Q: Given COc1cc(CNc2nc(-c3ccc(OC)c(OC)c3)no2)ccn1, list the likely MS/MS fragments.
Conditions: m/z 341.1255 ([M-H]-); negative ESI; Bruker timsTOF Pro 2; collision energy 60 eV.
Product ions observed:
strong [> 30 %]: 107.0377,119.0246 [C6H3N2O-]
medium [5–30 %]: 93.0234,105.0233,106.0286 [C6H4NO-],108.0457 [C6H6NO-],122.0629,133.0175,147.0190,162.0659 [C8H8N3O-]
weak [≤ 5 %]: 121.0136,133.0247,133.0393,147.0150,147.0245,159.0314 [C7H3N4O-]
CCS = 191.2
